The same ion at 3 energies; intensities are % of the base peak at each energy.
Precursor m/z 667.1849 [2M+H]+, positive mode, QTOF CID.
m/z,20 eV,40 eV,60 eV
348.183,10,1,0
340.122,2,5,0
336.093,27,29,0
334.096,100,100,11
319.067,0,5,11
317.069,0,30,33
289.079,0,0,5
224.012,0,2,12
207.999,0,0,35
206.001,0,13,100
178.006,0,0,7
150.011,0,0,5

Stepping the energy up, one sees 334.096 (C16H17ClN3O3+) lose its lead to 206.001 (C10H5ClNO2+).
{"formula": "C16H16ClN3O3", "name": "(3S,4S)-1-[2-(2-chlorophenyl)-1,3-oxazole-4-carbonyl]-4-methylpyrrolidine-3-carboxamide", "smiles": "CC1CN(C(=O)c2coc(-c3ccccc3Cl)n2)CC1C(N)=O"}
